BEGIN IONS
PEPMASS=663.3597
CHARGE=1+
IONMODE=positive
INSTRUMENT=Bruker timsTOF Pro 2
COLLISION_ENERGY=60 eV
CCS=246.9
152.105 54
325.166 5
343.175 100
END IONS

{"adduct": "[2M+Na]+", "neutral_mass": "320.1848", "formula": "C16H24N4O3", "fragments": "343.175 C16H24N4NaO3+, 152.105 C7H15NNaO+", "groups": "alcohol; urea; pyrrolidine; pyrimidine", "name": "2-(2-hydroxypropan-2-yl)-N-({5H,7H,8H-pyrano[4,3-d]pyrimidin-2-yl}methyl)pyrrolidine-1-carboxamide", "smiles": "CC(C)(O)C1CCCN1C(=O)NCc1ncc2c(n1)CCOC2"}
